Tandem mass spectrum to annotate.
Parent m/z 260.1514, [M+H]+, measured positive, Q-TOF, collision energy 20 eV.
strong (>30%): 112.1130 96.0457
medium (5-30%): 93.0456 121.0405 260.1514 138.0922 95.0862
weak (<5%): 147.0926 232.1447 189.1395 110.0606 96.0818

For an [M+H]+ ion, the uncharged species has mass 260.1514 - 1.0073 = 259.1441 Da.
Within 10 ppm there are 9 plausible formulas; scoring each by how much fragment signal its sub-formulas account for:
C10H18FN5O2 -1.3 ppm, 92%
C13H17N5O +3.1 ppm, 100%
C11H22N3O2P -3.2 ppm, 90%
C10H21N5OS -9.9 ppm, 89%
The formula C13H17N5O best accounts for the observed fragments, at +3.1 ppm and RDBE 8.
How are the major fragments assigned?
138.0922 C8H12NO+, loss of C5H6N4
112.1130 C7H14N+, loss of C6H4N4O
96.0457 C5H6NO+, loss of C8H12N4
95.0862 C7H11+, loss of C6H7N5O
Matched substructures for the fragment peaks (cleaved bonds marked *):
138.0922 *C(=O)N1C(C)CCCC1C
112.1130 *N1C(C)CCCC1C
95.0862 *C(C)CCCC(*)C
Note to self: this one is CC1CCCC(C)N1C(=O)c1ccc2nnnn2c1, C13H17N5O.
